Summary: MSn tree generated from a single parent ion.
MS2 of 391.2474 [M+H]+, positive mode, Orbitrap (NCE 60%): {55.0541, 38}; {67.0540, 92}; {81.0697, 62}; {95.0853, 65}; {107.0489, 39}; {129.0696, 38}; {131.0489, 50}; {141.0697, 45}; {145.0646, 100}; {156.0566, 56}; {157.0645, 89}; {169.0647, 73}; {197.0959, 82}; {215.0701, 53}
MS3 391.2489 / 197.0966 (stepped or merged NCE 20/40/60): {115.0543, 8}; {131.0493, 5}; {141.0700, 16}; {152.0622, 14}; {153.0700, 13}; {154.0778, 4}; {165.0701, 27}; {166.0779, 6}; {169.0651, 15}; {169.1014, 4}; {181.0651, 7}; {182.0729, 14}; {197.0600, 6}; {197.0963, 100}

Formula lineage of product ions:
C23H35O5+, minus C9H22O4 gives C14H13O+
Neutral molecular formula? C23H34O5. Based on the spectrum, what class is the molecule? Phenoxyacetic acid derivatives. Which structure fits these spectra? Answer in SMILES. CCCCCC(O)CCC1C(O)CC2Cc3c(cccc3OCC(=O)O)CC21. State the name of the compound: Treprostinil.
